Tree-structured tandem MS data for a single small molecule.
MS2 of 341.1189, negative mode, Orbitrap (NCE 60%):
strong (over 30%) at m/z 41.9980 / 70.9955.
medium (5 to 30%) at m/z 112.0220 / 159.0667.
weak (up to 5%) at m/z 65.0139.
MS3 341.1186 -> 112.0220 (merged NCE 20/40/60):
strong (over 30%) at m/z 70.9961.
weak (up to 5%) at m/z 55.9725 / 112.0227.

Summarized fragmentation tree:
C16H17N6OS- -(C11H11N5O)-> C5H6NS-
adduct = [M-H]-
formula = C16H18N6OS
smiles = N(CCNc1cc(-n2cccc2)ncn1)C(=O)c1sc(C)nc1C
